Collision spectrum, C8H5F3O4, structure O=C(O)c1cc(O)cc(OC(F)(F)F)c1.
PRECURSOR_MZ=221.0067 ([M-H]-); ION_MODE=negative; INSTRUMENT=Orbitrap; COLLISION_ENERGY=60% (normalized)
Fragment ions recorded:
91.018 39.4% | 84.990 100.0% | 65.003 2.9% | 63.023 44.1%
